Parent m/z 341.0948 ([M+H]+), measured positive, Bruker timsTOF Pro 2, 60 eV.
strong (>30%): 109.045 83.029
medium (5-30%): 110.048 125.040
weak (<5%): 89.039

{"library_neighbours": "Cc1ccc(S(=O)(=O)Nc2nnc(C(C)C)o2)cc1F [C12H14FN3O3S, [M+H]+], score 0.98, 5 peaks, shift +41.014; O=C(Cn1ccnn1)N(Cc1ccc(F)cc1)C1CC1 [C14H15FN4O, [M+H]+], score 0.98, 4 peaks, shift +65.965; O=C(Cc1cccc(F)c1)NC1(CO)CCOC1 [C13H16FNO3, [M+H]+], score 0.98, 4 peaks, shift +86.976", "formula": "C13H16F4N2O2S", "fragments": "109.045 C7H6F+, 89.039 C7H5+", "diagnostic_ions": "109.045 = fluorobenzyl", "smiles": "Cc1cccc(S(=O)(=O)N2CC(N)CCC2C(F)(F)F)c1F", "name": "1-(2-fluoro-3-methylbenzenesulfonyl)-6-(trifluoromethyl)piperidin-3-amine"}
